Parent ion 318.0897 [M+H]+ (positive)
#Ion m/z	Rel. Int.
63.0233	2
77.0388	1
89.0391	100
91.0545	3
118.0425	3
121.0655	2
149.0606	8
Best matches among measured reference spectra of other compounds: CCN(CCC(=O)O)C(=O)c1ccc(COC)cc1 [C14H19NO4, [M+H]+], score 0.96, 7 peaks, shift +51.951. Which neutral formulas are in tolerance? C10H22Cl2N3O2P (-0.8 ppm), C12H19ClF3NOS (-1.2 ppm), C17H16ClNO3 (+1.7 ppm), C10H12F5N3O3 (+8.0 ppm), C9H21FN3O2PS2 (+8.6 ppm); 60 CHNOPSFCl formulas within 10 ppm. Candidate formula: C17H16ClNO3. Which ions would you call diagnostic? 91.0545 = benzyl/tropylium. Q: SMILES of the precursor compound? COCc1ccc(C(=O)N2CCOc3c(Cl)cccc32)cc1. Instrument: Bruker timsTOF Pro 2. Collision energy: 60 eV. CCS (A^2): 174.1.
